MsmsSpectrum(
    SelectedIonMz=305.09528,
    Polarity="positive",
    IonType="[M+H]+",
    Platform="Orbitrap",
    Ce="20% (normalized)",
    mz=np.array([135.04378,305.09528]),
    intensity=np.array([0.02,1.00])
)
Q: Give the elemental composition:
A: C15H16N2O3S
Q: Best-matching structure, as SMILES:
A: Cc1nc(C)c(CC(=O)NCc2ccc3c(c2)OCO3)s1
